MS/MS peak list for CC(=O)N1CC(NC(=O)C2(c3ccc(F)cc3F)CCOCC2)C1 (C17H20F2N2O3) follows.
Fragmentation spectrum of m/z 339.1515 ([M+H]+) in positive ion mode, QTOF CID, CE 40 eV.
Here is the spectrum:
m/z Intensity
74.0607 0.11
116.0713 0.39
127.0360 1.00
139.0366 0.19
141.0136 0.07
141.0517 0.29
153.0517 0.42
164.0436 0.12
167.0674 0.80
169.0465 0.08
169.0832 0.04
179.0670 0.41
197.0772 0.46
207.0635 0.05
297.1413 0.08
298.1234 0.05
CCS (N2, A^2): 172.6
